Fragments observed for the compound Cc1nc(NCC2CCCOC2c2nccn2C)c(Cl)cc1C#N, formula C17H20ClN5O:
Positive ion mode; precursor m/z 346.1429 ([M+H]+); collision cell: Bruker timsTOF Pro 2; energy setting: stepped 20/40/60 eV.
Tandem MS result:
107.0610 <0.07>
121.0767 <0.08>
122.0844 <0.09>
149.1079 <0.10>
167.1187 <1.00>
179.1186 <0.07>
180.0328 <0.22>
346.1443 <0.29>
